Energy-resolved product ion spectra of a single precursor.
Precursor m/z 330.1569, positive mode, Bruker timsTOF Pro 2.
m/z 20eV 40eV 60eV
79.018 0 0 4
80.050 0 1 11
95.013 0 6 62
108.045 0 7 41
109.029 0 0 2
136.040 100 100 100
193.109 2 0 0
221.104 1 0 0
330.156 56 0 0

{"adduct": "[M+H]+", "fragments": "136.040 C7H6NO2+; 108.045 C6H6NO+; 80.050 C5H6N+", "formula": "C16H19N5O3", "smiles": "COc1ccnc(N2CCN(C(=O)c3ccc(=O)n(C)c3)CC2)n1"}
